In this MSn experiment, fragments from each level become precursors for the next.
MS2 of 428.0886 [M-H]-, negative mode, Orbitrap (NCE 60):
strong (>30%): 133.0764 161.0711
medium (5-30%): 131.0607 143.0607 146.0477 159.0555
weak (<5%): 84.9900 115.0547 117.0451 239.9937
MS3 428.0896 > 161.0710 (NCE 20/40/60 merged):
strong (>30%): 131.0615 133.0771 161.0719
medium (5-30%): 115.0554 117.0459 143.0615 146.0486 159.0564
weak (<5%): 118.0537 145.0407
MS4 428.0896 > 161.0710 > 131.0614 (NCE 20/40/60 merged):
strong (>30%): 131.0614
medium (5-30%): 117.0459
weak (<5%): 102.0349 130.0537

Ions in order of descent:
C18H17F3N3O4S- -(C9H8F3NO3S)-> C9H9N2O- -(CH2O)-> C8H7N2-
1. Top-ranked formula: C18H18F3N3O4S
2. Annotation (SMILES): Cc1nn(CCNS(=O)(=O)c2ccc(OC(F)(F)F)cc2)c(C)c1-c1ccco1
